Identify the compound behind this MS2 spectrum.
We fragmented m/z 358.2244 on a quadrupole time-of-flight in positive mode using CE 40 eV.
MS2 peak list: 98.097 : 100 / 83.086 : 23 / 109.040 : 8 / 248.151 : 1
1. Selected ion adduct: [M+H]+
2. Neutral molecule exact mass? 357.2165
3. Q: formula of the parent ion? C19H28N5O2+
4. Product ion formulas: 109.040 C5H5N2O+, 98.097 C6H12N+, 83.086 C6H11+
5. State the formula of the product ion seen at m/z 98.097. C6H12N+
6. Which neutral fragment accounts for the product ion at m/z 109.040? C14H23N3O
7. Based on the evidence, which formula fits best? C19H27N5O2
8. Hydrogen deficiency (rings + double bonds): 9
9. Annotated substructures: amide, pyrazole
10. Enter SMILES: Cn1cc(-c2nc(C3CCCCCN3C(=O)C3CCCCC3)no2)cn1
